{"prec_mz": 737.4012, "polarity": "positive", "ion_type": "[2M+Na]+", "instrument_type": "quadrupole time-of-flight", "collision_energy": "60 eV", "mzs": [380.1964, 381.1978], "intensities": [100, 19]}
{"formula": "C20H27N3O3"}
